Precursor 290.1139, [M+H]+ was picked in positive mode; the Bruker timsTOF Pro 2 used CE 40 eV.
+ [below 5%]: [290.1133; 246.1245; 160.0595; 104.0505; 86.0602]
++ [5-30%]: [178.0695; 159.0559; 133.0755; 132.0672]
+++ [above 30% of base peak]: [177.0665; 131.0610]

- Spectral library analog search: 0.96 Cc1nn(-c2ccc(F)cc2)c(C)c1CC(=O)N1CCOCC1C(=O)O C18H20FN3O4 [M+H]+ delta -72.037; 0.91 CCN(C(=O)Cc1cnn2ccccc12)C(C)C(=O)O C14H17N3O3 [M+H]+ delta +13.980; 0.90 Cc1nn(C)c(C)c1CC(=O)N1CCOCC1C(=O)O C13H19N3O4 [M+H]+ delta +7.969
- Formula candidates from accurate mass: C14H15N3O4 (+1.3 ppm), C9H16ClN7O2 (+4.2 ppm), C8H16N7O3P (+4.8 ppm); 33 CHNOPSFCl formulas within 10 ppm
- Which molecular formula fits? C14H15N3O4
- Which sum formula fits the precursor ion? C14H16N3O4+
- Assigned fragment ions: 159.0559 C9H7N2O+, 133.0755 C8H9N2+, 131.0610 C8H7N2+
- Which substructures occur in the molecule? carboxylic acid, amide, pyridine, morpholine
- Compound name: 4-(2-{1H-pyrrolo[2,3-b]pyridin-3-yl}acetyl)morpholine-3-carboxylic acid
- Assigned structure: n1cccc2c(CC(=O)N3CCOCC3C(=O)O)c[nH]c12
